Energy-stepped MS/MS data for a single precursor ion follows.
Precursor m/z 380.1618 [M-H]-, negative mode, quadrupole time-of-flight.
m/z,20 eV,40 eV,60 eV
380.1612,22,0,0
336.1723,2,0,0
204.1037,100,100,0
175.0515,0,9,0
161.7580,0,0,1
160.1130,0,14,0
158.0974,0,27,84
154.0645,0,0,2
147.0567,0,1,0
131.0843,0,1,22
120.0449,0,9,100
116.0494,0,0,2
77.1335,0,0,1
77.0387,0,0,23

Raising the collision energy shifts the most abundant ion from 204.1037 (C12H14NO2-) to 120.0449 (C7H6NO-).
Question: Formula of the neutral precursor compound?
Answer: C21H23N3O4
Question: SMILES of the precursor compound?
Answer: C(=O)(NCc1ccc(C(N)=O)cc1)N1CCC(c2ccccc2C(=O)O)CC1
